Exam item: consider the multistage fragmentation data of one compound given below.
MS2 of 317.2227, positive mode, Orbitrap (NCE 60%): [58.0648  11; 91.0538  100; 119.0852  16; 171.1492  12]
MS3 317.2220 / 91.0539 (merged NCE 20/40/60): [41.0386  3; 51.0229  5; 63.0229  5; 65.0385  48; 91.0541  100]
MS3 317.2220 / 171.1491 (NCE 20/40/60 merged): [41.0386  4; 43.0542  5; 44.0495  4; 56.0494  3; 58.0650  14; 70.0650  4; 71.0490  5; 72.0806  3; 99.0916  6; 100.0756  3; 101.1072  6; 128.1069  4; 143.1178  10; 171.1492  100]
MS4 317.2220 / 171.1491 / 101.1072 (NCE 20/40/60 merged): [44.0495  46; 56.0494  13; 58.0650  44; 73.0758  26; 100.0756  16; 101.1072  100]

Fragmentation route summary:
C19H29N2O2+, minus C12H22N2O2 gives C7H7+
C19H29N2O2+, minus C10H10O gives C9H19N2O+, minus C4H6O gives C5H13N2+
PRECURSOR_TYPE:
[M+H]+
Molecular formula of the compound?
C19H28N2O2
Compound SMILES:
CCC(C(=O)N1CCCN(C2CCOC2)CC1)c1ccccc1
Name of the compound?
1-[4-(oxolan-3-yl)-1,4-diazepan-1-yl]-2-phenylbutan-1-one
